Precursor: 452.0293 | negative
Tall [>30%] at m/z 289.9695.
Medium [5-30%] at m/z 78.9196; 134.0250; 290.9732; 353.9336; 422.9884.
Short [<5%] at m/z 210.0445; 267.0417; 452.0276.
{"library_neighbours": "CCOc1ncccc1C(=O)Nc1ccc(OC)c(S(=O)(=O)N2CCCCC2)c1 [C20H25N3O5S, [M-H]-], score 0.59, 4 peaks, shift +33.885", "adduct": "[M-H]-", "formula": "C18H20BrN3O4S", "fragments": "422.9884 C16H14BrN3O4S-; 289.9695 C12H7BrN2O2-; 78.9196 Br-", "rdbe": "10", "smiles": "CCOc1ccc(NC(=O)c2cncc(Br)c2)cc1S(=O)(=O)N1CCCC1", "instrument": "Bruker timsTOF Pro 2", "collision_energy": "40 eV", "ccs": "199.5"}
